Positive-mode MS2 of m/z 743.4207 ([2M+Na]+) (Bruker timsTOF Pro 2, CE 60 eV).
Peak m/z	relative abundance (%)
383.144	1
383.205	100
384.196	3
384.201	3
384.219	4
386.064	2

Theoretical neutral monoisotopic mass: 360.2161
Which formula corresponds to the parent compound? C19H28N4O3
What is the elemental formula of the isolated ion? C38H56N8NaO6+
Write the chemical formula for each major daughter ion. 383.205 C19H28N4NaO3+
